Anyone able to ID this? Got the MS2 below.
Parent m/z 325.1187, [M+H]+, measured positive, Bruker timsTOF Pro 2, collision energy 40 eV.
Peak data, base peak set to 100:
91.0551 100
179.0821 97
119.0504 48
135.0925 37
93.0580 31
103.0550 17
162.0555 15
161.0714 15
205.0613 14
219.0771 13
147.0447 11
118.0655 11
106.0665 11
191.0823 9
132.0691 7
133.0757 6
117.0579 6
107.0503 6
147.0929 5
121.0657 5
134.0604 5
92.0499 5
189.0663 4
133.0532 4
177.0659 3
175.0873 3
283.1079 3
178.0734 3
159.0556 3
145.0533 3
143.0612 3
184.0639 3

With [M+H]+ as the ion type, we get M = 325.1187 - 1.0073 = 324.1114.
Filtering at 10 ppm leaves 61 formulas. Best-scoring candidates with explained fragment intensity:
C11H16N8O2S -0.8 ppm, 100%
C18H16N2O4 +1.3 ppm, 100%
C15H17FN2O5 -2.2 ppm, 100%
C13H17ClN6O2 +3.9 ppm, 100%
C12H17N6O3P +4.5 ppm, 100%
Tie-break: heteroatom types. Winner C18H16N2O4 (+1.3 ppm, RDBE 12); runner-up C11H16N8O2S needs more element kinds.
Fragments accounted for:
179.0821 C9H11N2O2+, loss of C9H6O2
162.0555 C9H8NO2+, loss of C9H9NO2
135.0925 C8H11N2+, loss of C10H6O4
119.0504 C8H7O+, loss of C10H10N2O3
103.0550 C8H7+, loss of C10H10N2O4
93.0580 C6H7N+, loss of C12H10NO4
91.0551 C7H7+, loss of C11H10N2O4; benzyl/tropylium
Fragment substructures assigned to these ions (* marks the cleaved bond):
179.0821 *Nc1cccc(N2CCOC2=O)c1
119.0504 *C1Cc2ccccc2O1
93.0580 *Nc1cccc(*)c1
91.0551 *Cc1ccccc1*
Confirmed: O=C(Nc1cccc(N2CCOC2=O)c1)C1Cc2ccccc2O1 (C18H16N2O4).
Alternative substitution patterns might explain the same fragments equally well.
